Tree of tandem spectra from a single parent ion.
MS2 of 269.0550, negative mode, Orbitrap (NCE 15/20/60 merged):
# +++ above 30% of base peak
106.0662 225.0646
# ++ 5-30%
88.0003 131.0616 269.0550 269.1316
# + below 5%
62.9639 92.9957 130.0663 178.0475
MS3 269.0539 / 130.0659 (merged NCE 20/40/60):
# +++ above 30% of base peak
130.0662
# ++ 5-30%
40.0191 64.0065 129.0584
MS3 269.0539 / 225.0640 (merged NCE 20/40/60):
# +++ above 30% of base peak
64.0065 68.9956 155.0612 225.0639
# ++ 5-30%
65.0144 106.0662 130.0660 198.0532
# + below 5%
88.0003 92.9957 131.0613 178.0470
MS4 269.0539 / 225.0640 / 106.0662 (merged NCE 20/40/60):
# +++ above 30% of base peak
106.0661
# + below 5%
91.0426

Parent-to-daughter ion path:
C12H8F3N2O2-, minus CO2 gives C11H8F3N2-
adduct: [M-H]-
formula: C12H9F3N2O2
smiles: Cc1cccc(-n2ncc(C(=O)O)c2C(F)(F)F)c1
name: 1-(3-methylphenyl)-5-(trifluoromethyl)-1H-pyrazole-4-carboxylic acid
